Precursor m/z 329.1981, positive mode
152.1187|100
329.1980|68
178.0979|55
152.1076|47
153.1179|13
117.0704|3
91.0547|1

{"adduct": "[M+H]+", "formula": "C18H24N4O2", "precursor_ion": "C18H25N4O2+", "fragments": "178.0979 C9H12N3O+, 152.1187 C8H14N3+, 152.1076 C9H14NO+, 117.0704 C9H9+", "groups": "alcohol, urea, benzene ring", "smiles": "O=C(Nc1ccc(C(C)(C)C)nn1)NC(CO)Cc1ccccc1", "instrument": "Bruker timsTOF Pro 2", "collision_energy": "20 eV", "ccs": "186.1"}
